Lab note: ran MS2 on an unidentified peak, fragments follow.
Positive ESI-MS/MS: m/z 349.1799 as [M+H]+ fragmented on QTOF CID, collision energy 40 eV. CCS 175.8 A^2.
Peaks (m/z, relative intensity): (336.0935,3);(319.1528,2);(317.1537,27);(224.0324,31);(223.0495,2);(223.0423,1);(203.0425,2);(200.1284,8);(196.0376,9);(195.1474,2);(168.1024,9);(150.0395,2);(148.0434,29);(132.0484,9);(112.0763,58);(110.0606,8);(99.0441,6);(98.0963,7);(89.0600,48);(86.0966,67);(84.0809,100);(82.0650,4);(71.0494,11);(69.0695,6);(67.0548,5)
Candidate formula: C15H28N2O5S. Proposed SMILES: COCC(C)(O)C(=O)N1CCC(S(=O)(=O)N2CCCCC2)CC1.
